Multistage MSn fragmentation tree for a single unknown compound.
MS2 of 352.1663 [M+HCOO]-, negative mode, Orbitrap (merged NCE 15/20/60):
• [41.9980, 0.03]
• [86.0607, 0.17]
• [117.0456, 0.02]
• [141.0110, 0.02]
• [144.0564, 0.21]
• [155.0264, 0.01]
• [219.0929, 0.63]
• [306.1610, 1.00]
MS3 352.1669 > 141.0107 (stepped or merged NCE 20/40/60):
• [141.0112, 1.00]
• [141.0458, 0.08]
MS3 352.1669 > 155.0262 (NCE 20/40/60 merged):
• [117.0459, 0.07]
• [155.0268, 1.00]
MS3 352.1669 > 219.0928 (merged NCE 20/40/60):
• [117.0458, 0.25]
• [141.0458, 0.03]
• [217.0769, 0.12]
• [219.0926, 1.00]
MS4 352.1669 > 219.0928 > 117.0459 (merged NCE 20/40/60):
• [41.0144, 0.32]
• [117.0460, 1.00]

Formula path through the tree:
C20H22N3O3- -(C11H19NO2)-> C9H3N2O-
C20H22N3O3- -(C5H11NO3)-> C15H11N2- -(C8H6)-> C7H5N2-
{"formula": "C19H21N3O", "smiles": "c1ccc(CC(NC(=O)C(C)C)c2nc3ccccc3[nH]2)cc1"}
